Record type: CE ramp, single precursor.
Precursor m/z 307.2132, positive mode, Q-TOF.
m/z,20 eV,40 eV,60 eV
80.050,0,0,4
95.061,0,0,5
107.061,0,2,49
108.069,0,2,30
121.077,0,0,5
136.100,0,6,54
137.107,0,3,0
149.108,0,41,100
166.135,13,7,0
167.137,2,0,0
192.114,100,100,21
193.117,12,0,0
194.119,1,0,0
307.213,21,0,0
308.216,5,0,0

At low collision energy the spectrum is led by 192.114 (C10H14N3O+); at high energy, 149.108 (C9H13N2+) takes over.
1. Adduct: [M+H]+
2. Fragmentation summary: 192.114 C10H14N3O+; 166.135 C9H16N3+; 149.108 C9H13N2+; 136.100 C8H12N2+; 108.069 C6H8N2+; 107.061 C6H7N2+
3. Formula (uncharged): C16H26N4O2
4. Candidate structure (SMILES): COC1(CNC(=O)NCCc2cn3c(n2)CCCC3)CCC1
5. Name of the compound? 1-(2-{5H,6H,7H,8H-imidazo[1,2-a]pyridin-2-yl}ethyl)-3-[(1-methoxycyclobutyl)methyl]urea
